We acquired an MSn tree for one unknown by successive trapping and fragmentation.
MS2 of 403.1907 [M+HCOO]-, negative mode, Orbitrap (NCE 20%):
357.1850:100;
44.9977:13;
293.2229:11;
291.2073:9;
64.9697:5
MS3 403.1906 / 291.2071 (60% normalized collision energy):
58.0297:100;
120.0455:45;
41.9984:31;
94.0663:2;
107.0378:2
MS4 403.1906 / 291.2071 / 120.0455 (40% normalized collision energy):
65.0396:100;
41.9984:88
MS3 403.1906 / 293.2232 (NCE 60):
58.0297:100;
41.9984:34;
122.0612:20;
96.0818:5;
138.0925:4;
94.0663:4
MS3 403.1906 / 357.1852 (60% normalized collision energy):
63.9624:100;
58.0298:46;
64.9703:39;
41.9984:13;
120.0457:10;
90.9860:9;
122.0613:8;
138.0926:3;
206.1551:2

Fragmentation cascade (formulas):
C18H31N2O6S-, minus CH4O4S gives C17H27N2O2-, minus C10H21NO gives C7H6NO-
C18H31N2O6S-, minus CH2O4S gives C17H29N2O2-
C18H31N2O6S-, minus CH2O2 gives C17H29N2O4S-
{"formula": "C17H30N2O4S", "smiles": "CC(=O)N1CC2(C1)C(C(=O)NC(C)(C)CC(C)(C)C)CCS2(=O)=O"}
